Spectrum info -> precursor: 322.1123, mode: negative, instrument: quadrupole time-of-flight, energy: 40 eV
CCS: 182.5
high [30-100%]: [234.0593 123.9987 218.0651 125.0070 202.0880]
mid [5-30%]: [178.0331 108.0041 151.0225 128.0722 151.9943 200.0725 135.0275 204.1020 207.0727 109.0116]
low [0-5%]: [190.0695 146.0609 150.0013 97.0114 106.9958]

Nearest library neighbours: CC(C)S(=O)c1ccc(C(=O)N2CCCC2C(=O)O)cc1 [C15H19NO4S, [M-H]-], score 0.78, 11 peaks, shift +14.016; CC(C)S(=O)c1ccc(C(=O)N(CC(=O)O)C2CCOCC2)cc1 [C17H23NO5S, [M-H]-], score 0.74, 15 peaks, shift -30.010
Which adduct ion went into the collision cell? [M-H]-
Top-ranked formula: C16H21NO4S
Top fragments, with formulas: 234.0593 C12H12NO2S-, 218.0651 C12H12NOS-, 202.0880 C12H12NO2-, 178.0331 C9H8NOS-, 151.0225 C8H7OS-, 125.0070 C6H5OS-, 123.9987 C6H4OS-, 108.0041 C6H4S-
Rings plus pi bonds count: 7
Translate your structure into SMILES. C(=O)(c1ccc(S(=O)C(C)C)cc1)N1CCCCC1C(=O)O
